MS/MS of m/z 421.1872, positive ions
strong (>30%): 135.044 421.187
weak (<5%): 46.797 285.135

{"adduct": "[M+H]+", "neutral_mass": "420.1798", "formula": "C23H24N4O4", "diagnostic_ions": "135.044 = methylenedioxybenzyl or methoxybenzoyl", "smiles": "CCOC(=O)c1nc(N2CCN(Cc3ccc4c(c3)OCO4)CC2)c2ccccc2n1", "name": "ETHYL 4-{4-[(2H-1,3-BENZODIOXOL-5-YL)METHYL]PIPERAZIN-1-YL}QUINAZOLINE-2-CARBOXYLATE", "instrument": "Orbitrap ID-X", "collision_energy": "20% (normalized)"}
